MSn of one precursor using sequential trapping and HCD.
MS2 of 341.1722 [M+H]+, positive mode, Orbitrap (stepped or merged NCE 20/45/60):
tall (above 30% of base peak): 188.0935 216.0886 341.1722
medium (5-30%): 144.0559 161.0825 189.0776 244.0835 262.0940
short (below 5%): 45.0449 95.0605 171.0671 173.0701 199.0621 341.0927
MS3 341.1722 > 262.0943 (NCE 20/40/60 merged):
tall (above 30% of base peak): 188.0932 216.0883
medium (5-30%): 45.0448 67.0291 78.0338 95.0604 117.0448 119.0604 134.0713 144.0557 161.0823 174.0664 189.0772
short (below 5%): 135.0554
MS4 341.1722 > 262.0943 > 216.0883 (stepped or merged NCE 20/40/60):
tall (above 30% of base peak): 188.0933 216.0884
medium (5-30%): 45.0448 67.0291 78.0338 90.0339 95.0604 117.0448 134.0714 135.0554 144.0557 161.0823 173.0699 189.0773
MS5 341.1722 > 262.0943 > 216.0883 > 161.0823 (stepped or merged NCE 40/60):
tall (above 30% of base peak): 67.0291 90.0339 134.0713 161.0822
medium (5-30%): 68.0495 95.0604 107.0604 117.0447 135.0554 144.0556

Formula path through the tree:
C17H21N6O2+ -(C3H11O2)-> C14H10N6+
- Elemental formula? C17H20N6O2
- Output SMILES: c1nc(N)cc(Nc2cc(C)c3n(c2=O)C2(CCCCC2)NC3=O)n1
- Name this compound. Tomivosertib
